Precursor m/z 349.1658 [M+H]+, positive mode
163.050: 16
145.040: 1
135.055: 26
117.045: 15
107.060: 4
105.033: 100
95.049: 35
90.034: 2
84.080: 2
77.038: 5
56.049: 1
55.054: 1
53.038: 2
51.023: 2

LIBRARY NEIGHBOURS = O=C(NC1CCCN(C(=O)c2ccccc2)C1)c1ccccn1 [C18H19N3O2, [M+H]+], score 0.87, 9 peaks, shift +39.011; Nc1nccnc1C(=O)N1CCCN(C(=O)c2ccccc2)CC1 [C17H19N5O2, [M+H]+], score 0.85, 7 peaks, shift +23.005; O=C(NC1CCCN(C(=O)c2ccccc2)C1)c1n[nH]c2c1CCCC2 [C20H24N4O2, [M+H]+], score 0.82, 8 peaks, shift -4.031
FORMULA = C20H20N4O2
PRECURSOR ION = C20H21N4O2+
FRAGMENTS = 135.055 C7H7N2O+, 117.045 C7H5N2+, 107.060 C6H7N2+, 105.033 C7H5O+, 95.049 C6H7O+, 77.038 C6H5+
INSTRUMENT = Orbitrap ID-X
COLLISION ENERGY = NCE 60
